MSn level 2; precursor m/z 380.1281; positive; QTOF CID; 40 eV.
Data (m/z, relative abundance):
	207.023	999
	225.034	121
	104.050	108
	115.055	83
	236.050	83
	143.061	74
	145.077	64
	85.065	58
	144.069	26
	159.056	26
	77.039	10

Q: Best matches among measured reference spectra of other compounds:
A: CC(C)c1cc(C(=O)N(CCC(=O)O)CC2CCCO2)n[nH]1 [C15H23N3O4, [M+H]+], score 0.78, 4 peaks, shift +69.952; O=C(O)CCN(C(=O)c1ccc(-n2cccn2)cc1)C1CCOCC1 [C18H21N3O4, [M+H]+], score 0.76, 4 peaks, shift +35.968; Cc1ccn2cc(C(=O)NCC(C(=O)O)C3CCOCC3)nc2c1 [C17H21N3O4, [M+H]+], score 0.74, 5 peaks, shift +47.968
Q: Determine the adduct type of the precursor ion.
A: [M+H]+
Q: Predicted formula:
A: C17H21N3O5S
Q: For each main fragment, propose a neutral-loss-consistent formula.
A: 236.050 C10H10N3O2S+; 145.077 C9H9N2+; 143.061 C9H7N2+; 104.050 C7H6N+; 85.065 C5H9O+
Q: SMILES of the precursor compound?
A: O=S(=O)(c1cnn(-c2ccccc2)c1)N(CCC(=O)O)C1CCOCC1
